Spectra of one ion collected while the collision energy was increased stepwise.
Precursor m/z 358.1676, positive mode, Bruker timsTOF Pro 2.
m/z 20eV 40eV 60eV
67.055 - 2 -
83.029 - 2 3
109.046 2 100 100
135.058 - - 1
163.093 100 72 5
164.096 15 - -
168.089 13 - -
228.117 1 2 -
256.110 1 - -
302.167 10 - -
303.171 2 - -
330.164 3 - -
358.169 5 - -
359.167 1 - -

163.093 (C11H12F+) is most intense at low collision energy but is overtaken by 109.046 (C7H6F+) at high collision energy.
Question: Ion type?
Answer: [M+H]+
Question: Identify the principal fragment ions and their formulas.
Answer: 163.093 C11H12F+; 109.046 C7H6F+
Question: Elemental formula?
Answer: C18H20FN5O2
Question: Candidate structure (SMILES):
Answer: NC(=O)c1cn(C2CN(C(=O)C3(c4ccc(F)cc4)CCCC3)C2)nn1
